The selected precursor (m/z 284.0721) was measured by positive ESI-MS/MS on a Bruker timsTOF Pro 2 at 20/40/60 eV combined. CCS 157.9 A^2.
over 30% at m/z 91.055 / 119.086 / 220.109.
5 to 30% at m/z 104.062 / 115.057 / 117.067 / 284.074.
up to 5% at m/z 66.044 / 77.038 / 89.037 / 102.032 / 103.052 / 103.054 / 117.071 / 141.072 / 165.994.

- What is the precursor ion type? [M+Na]+
- Which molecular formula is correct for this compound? C14H15NO2S
- Annotated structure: Cc1ccc(C)c(CS(=O)(=O)c2ccccn2)c1
